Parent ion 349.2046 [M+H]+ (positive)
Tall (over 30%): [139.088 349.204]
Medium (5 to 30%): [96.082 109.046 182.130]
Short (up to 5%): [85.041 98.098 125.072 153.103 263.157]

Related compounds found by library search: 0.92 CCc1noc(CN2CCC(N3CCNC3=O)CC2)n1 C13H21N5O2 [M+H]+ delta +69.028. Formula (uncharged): C18H25FN4O2. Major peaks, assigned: 109.046 C7H6F+; 98.098 C6H12N+; 96.082 C6H10N+; 85.041 C3H5N2O+. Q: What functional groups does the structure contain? amide; tertiary amine; urea; benzene ring; piperidine; aryl fluoride. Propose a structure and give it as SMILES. CN(Cc1cccc(F)c1)C(=O)CN1CCC(N2CCNC2=O)CC1. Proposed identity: N-[(3-fluorophenyl)methyl]-N-methyl-2-[4-(2-oxoimidazolidin-1-yl)piperidin-1-yl]acetamide. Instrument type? Bruker timsTOF Pro 2. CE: stepped 20/40/60 eV. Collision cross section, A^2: 185.0.
